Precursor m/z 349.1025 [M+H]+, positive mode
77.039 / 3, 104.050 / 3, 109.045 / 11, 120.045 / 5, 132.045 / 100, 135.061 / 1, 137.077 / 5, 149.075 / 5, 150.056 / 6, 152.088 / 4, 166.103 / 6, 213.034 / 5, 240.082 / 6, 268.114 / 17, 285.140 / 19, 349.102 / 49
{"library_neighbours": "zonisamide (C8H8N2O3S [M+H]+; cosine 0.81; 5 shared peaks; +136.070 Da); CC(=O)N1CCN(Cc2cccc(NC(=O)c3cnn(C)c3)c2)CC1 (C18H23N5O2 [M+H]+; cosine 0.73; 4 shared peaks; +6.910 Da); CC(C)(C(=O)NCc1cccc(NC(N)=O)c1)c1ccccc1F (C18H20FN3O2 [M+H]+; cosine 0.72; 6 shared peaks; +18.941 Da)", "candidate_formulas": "C7H13ClF4N10 (+0.8 ppm), C11H16F4N2O6 (+2.2 ppm), C17H17FN2O3S (+2.4 ppm), C12H17F5N2O2S (+6.1 ppm); 107 CHNOPSFCl formulas within 10 ppm", "formula": "C17H17FN2O3S", "fragments": "152.088 C9H11FN+; 137.077 C9H10F+; 132.045 C8H6NO+; 120.045 C7H6NO+; 109.045 C7H6F+", "name": "1-(1,2-benzoxazol-3-yl)-N-[3-(3-fluorophenyl)propyl]methanesulfonamide", "smiles": "O=S(=O)(Cc1noc2ccccc12)NCCCc1cccc(F)c1", "instrument": "Bruker timsTOF Pro 2", "collision_energy": "20 eV", "ccs": "173.6"}
